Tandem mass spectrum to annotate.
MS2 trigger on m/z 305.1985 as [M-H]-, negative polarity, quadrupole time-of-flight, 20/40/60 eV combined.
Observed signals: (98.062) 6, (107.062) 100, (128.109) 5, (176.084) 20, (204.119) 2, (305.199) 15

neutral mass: 306.2056
precursor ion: C16H25N4O2-
fragments: 176.084 C9H10N3O-; 128.109 C7H14NO-; 107.062 C6H7N2-; 98.062 C5H8NO-
formula: C16H26N4O2
rdbe: 6
groups: amide; tertiary amine; pyridine
smiles: Cc1cccc(NC(=O)CN(C)C(C)C(=O)NC(C)(C)C)n1
